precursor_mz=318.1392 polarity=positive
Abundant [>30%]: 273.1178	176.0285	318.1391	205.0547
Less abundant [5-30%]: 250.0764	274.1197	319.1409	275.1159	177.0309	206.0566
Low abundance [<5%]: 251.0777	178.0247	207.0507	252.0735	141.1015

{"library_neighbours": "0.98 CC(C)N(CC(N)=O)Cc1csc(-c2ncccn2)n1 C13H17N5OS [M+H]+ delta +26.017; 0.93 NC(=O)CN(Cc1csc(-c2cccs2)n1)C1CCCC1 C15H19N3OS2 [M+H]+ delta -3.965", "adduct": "[M+H]+", "neutral_mass": "317.1310", "formula": "C15H19N5OS", "precursor_ion": "C15H20N5OS+", "groups": "amide; tertiary amine; thiazole; pyrimidine", "smiles": "NC(=O)CN(Cc1csc(-c2ncccn2)n1)C1CCCC1", "name": "2-[cyclopentyl({[2-(pyrimidin-2-yl)-1,3-thiazol-4-yl]methyl})amino]acetamide", "instrument": "Bruker timsTOF Pro 2", "collision_energy": "20 eV", "ccs": "172.4"}
